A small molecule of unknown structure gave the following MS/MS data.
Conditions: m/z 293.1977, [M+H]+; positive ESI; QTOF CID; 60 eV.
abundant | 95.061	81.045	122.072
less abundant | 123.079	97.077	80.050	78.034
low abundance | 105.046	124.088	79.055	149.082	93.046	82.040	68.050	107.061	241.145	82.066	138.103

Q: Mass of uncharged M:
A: 292.1899
Q: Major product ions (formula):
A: 124.088 C6H10N3+; 123.079 C8H11O+; 122.072 C6H8N3+; 105.046 C6H5N2+; 95.061 C5H7N2+; 80.050 C5H6N+; 79.055 C6H7+; 78.034 C5H4N+
Q: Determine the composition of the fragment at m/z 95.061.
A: C5H7N2+
Q: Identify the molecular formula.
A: C15H24N4O2
Q: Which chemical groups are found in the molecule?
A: amide; aniline nitrogen; pyrimidine
Q: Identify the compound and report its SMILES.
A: CNc1nc(C)cc(C(=O)NC2CC(C)(C)OC2(C)C)n1
Q: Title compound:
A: 6-methyl-2-(methylamino)-N-(2,2,5,5-tetramethyloxolan-3-yl)pyrimidine-4-carboxamide
